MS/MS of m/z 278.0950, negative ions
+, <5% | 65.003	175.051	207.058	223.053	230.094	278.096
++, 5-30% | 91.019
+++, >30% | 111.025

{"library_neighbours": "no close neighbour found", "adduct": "[M-H]-", "formula": "C13H14FN3O3", "fragments": "111.025 C6H4FO-, 91.019 C6H3O-", "smiles": "CCc1nonc1NC(=O)C(C)Oc1ccccc1F", "instrument": "Bruker timsTOF Pro 2", "collision_energy": "20/40/60 eV combined", "ccs": "161.2"}
